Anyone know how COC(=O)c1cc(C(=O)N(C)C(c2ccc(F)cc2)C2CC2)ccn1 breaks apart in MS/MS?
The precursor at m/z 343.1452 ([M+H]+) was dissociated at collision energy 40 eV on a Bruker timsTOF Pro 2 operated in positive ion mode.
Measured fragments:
    (242.097,10%)
    (240.083,3%)
    (224.088,5%)
    (214.067,29%)
    (212.088,9%)
    (211.079,4%)
    (206.098,3%)
    (201.058,4%)
    (198.072,4%)
    (195.077,3%)
    (163.050,6%)
    (161.035,3%)
    (149.077,100%)
    (147.061,4%)
    (135.056,29%)
    (133.041,7%)
    (129.070,4%)
    (109.045,19%)
    (106.029,3%)
    (78.034,3%)
